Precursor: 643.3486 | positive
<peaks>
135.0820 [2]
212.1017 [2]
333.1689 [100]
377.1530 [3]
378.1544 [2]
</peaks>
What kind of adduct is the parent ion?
[2M+Na]+
So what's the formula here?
C18H22N4O
Structural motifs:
amide, benzene ring, piperidine
Deduced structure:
Cc1ccccc1C(=O)N1CCCC(c2n[nH]c(C3CC3)n2)C1
What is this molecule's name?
3-(5-cyclopropyl-1H-1,2,4-triazol-3-yl)-1-(2-methylbenzoyl)piperidine
Instrument:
Bruker timsTOF Pro 2
Energy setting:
40 eV
CCS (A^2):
244.0
